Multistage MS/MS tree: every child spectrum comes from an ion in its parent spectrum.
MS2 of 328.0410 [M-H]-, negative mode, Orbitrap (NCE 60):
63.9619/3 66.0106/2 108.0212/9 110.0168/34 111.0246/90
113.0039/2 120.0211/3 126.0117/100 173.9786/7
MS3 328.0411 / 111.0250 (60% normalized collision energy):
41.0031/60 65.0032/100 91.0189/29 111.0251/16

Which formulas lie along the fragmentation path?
C12H11FN3O5S-, minus C6H7N3O4S gives C6H4FO-
formula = C12H12FN3O5S
smiles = Cn1ccc(NS(=O)(=O)c2ccc(OCC(=O)O)c(F)c2)n1
name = 2-{2-fluoro-4-[(1-methyl-1H-pyrazol-3-yl)sulfamoyl]phenoxy}acetic acid
